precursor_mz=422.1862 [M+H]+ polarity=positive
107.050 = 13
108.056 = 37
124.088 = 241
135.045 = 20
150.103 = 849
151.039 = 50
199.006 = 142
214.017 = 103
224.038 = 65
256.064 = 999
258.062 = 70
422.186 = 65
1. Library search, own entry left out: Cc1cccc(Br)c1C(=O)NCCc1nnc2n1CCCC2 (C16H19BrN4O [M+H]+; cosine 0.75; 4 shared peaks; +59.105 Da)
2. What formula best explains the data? C19H27N5O4S
3. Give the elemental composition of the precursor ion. C19H28N5O4S+
4. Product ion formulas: 256.064 C11H14NO4S+; 150.103 C8H12N3+; 124.088 C6H10N3+
5. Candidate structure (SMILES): COc1ccc(C(=O)NC(C)c2nnc3n2CCCC3)cc1S(=O)(=O)NC(C)C
6. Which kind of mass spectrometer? Bruker timsTOF Pro 2
7. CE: 40 eV
8. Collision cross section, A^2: 201.8
